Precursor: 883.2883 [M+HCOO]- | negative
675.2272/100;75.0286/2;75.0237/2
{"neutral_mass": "838.2895", "formula": "C39H50O20", "fragments": "675.2272 C33H39O15-", "np_class": "Shikimates and Phenylpropanoids > Flavonoids > Flavonols", "name": "Epimedin A", "smiles": "C1(O)C(O)C(CO)OC(Oc2cc(O)c3c(=O)c(OC4OC(C)C(O)C(O)C4OC4OC(CO)C(O)C(O)C4O)c(-c4ccc(OC)cc4)oc3c2CC=C(C)C)C1O", "main_genus": "Epimedium", "instrument": "Orbitrap ID-X", "collision_energy": "NCE 20"}
